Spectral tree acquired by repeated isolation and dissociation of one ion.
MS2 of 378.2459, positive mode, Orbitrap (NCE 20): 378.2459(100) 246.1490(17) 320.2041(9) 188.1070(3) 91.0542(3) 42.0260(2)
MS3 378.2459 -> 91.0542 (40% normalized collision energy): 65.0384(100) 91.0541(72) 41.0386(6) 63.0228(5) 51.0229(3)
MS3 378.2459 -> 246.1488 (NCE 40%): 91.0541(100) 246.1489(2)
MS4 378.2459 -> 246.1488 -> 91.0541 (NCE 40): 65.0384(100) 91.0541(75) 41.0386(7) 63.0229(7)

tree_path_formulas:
C21H36NO3Si+ -(C14H29NO3Si)-> C7H7+
C21H36NO3Si+ -(C6H16OSi)-> C15H20NO2+ -(C8H13NO2)-> C7H7+
ADDUCT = [M+H]+
FORMULA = C21H35NO3Si
SMILES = CC1(C)OC2CN(Cc3ccccc3)C(CO[Si](C)(C)C(C)(C)C)C2O1
